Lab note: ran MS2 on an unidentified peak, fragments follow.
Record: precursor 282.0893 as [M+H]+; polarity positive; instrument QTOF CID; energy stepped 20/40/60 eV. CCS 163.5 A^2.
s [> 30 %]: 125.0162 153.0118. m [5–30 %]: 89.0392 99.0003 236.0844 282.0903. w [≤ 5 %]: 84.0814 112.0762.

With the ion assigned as [M+H]+, the free molecule has mass 282.0893 - 1.0073 = 281.0820.
32 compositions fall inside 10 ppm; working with C14H16ClNO3 (+0.5 ppm; RDBE 7).
Peak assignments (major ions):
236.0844 C13H15ClNO+, loss of formic acid (or H2O + CO) (CH2O2)
153.0118 C8H6ClO+, loss of C6H11NO2
125.0162 C7H6Cl+, loss of C7H11NO3; chlorobenzyl
89.0392 C7H5+, loss of C7H12ClNO3
Proposed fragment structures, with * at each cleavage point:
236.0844 *C1(C)CCN(C(=O)c2ccc(C)c(Cl)c2)C1
153.0118 *C(=O)c1ccc(C)c(Cl)c1
125.0162 *c1ccc(C)c(Cl)c1
89.0392 *c1ccc(C)c(*)c1
Answer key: 1-(3-chloro-4-methylbenzoyl)-3-methylpyrrolidine-3-carboxylic acid (C14H16ClNO3); SMILES Cc1ccc(C(=O)N2CCC(C)(C(=O)O)C2)cc1Cl
